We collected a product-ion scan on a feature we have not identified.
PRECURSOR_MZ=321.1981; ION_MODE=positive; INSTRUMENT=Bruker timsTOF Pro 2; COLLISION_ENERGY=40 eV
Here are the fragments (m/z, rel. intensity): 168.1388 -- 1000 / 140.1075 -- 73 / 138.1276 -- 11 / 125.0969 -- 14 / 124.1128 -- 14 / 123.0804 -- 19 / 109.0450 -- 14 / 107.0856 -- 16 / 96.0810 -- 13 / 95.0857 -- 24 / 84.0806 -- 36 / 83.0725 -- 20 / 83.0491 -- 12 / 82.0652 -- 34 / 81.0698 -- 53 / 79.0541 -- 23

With [M+H]+ as the ion type, we get M = 321.1981 - 1.0073 = 320.1908.
Of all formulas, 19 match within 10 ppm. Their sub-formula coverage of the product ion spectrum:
C18H25FN2O2 +2.6 ppm, 100%
C10H24N8O4 -3.8 ppm, 99%
C18H28N2OS -4.4 ppm, 100%
C11H22F2N8O +7.4 ppm, 100%
C13H28N4O3S +8.2 ppm, 100%
Peak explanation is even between C18H25FN2O2 and C18H28N2OS. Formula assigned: C18H25FN2O2 (+2.6 ppm, RDBE 7).
Assign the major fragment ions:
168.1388 C10H18NO+, loss of C8H8FNO
140.1075 C8H14NO+, loss of C10H12FNO
84.0806 C5H10N+, loss of C13H16FNO2
82.0652 C5H8N+, loss of C13H18FNO2
81.0698 C6H9+, loss of C12H17FN2O2
Substructure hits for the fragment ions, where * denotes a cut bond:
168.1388 *CN1CCC(C2CCOCC2)C1
84.0806 *CN1CCC(*)C1
82.0652 *CN1CCC(*)C1
In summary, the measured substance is O=C(CN1CCC(C2CCOCC2)C1)NCc1ccccc1F, of composition C18H25FN2O2.
